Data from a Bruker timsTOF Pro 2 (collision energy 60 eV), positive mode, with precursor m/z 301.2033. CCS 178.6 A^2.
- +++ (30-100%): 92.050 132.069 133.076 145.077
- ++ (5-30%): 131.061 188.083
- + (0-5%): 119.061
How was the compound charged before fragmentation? [M+H]+
State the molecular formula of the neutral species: C17H24N4O
Give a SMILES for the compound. CC1CCCCC1NC(=O)NCCc1nc2ccccc2[nH]1
